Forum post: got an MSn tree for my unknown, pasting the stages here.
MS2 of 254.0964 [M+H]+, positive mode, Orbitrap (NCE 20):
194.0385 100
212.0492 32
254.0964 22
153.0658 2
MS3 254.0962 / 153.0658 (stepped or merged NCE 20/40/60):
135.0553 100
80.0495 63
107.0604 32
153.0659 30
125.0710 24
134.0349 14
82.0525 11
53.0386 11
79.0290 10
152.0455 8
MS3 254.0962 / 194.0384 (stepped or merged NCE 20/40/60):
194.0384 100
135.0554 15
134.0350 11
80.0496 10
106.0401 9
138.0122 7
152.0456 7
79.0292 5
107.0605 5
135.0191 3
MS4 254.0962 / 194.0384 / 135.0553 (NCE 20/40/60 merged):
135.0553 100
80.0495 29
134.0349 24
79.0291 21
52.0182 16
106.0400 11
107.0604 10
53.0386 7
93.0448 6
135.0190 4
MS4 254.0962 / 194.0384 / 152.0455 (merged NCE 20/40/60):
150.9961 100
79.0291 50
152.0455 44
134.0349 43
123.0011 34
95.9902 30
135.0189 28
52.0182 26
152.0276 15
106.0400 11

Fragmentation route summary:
C11H16N3O2S+, minus C3H8O gives C8H8N3OS+, minus CHNS gives C7H7N2O+
- What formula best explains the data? C11H15N3O2S
- Enter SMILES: CC(C)OCCn1c(=S)[nH]c(=O)c2[nH]ccc21
- What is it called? Verdiperstat
